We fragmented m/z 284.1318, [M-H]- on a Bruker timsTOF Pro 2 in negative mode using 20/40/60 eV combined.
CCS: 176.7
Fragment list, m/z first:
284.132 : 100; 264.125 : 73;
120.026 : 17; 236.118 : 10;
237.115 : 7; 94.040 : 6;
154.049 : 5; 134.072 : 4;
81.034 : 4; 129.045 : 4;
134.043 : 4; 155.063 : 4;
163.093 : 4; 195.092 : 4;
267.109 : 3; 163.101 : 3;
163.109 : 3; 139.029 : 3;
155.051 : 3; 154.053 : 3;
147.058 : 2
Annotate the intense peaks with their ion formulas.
264.125 C15H14N5-; 237.115 C14H13N4-; 120.026 C7H3FN-
Calculated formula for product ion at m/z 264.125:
C15H14N5-
Predicted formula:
C15H16FN5
Q: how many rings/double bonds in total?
10
Tentative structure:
N#Cc1ccc(F)cc1CN1CCCCC1c1nc[nH]n1
